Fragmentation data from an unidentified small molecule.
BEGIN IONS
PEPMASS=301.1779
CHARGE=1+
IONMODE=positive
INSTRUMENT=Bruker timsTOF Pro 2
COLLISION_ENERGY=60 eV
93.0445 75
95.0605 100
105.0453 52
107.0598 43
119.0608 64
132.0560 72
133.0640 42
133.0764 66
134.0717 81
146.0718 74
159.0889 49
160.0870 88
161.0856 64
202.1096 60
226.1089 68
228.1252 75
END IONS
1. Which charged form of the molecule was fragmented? [M+H]+
2. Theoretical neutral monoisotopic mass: 300.1699
3. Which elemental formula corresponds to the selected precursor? C15H21N6O+
4. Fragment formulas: 160.0870 C9H10N3+; 134.0717 C7H8N3+; 95.0605 C5H7N2+
5. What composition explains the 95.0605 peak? C5H7N2+
6. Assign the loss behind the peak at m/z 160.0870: C6H11N3O
7. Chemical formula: C15H20N6O
8. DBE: 9
9. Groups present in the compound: lactam; pyrazole
10. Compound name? 5-{[6-(3,5-dimethyl-1H-pyrazol-1-yl)pyridazin-3-yl]amino}-1-methylpiperidin-2-one
11. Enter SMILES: C1CC(=O)N(C)CC1Nc1ccc(-n2nc(C)cc2C)nn1
